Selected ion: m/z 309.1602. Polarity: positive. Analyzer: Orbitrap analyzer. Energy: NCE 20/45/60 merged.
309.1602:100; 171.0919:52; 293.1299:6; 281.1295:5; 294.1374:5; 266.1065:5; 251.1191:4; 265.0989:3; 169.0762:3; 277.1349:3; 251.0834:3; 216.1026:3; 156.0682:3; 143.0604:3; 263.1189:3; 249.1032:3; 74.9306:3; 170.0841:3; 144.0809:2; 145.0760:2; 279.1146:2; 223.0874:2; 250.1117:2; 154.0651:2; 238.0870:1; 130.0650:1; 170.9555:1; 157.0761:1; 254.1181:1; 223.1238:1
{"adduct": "[M+H]+", "neutral_mass": "308.1525", "candidate_formulas": "C19H20N2O2 (+1.4 ppm), C11H21F5N2O2 (+2.0 ppm), C16H21FN2O3 (-2.3 ppm), C16H24ClF3 (+3.4 ppm), C14H21ClN6 (+4.2 ppm); 15 CHNOPSFCl formulas within 5 ppm", "formula": "C19H20N2O2", "fragments": "293.1299 C18H17N2O2+; 281.1295 C17H17N2O2+; 171.0919 C11H11N2+", "rdbe": "11", "smiles": "C1CCN=C(c2cccnc2)C1=Cc1ccc(OC)cc1OC", "name": "Gts-21"}
